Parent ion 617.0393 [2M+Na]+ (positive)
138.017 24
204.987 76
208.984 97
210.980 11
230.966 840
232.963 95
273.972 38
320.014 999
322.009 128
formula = C11H11N3O3S2
precursor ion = C22H22N6NaO6S4+
groups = amide, imide, carbamate, thioether, thiophene, pyrimidine
smiles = CCOC(=O)NC(=O)CSc1ncnc2ccsc12
instrument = Bruker timsTOF Pro 2
collision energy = 40 eV
ccs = 250.9
